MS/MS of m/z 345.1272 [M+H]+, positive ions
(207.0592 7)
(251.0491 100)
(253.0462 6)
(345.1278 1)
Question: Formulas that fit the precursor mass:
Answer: C18H20N2O3S (+1.3 ppm), C13H21ClN6OS (+3.8 ppm), C13H18F2N6OS (-9.2 ppm); 81 CHNOPSFCl formulas within 10 ppm
Question: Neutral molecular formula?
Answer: C18H20N2O3S
Question: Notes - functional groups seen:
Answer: ester; thiophene; pyrimidine
Question: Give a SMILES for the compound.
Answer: Cc1c(C(=O)OCC2CC=CCC2)sc2nc3n(c(=O)c12)CCC3
Question: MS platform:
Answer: Bruker timsTOF Pro 2
Question: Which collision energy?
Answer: 40 eV
Question: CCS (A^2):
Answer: 188.9
